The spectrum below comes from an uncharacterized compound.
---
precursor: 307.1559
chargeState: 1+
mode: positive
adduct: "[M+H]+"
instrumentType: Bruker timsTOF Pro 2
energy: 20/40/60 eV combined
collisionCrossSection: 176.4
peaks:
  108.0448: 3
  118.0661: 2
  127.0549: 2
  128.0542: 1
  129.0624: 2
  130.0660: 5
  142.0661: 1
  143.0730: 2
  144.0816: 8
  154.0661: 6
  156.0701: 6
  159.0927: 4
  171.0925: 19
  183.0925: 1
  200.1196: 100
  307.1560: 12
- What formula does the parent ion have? C18H19N4O+
- m/z 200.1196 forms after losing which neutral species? C6H5NO
- Candidate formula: C18H18N4O
- Predicted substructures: amide; benzene ring; pyrazole
- Structure, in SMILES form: Cc1cc[nH]c1C(=O)N1CCc2c(cnn2-c2ccccc2)C1
- Substance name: 3-methyl-2-{1-phenyl-1H,4H,5H,6H,7H-pyrazolo[4,3-c]pyridine-5-carbonyl}-1H-pyrrole
